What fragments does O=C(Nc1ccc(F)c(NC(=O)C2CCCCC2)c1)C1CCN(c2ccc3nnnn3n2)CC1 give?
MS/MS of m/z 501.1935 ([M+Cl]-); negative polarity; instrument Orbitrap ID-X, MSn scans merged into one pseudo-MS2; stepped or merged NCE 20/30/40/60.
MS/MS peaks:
mz,intensity
41.998,27
65.014,59
66.035,32
67.019,89
78.022,27
104.038,72
125.052,89
132.033,91
142.030,25
173.072,27
215.119,472
229.084,140
235.125,331
241.098,46
251.119,51
362.187,705
382.192,83
389.198,84
409.204,45
465.217,999
